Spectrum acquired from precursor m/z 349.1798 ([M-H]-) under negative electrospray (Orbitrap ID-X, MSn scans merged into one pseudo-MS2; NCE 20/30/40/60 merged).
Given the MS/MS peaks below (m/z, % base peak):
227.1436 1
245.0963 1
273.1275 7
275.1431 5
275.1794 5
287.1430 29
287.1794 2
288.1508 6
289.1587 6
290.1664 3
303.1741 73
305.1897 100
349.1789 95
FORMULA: C23H26O3
SMILES: Cc1cc2c(cc1C(=O)c1ccc(C(=O)O)cc1)C(C)(C)CCC2(C)C
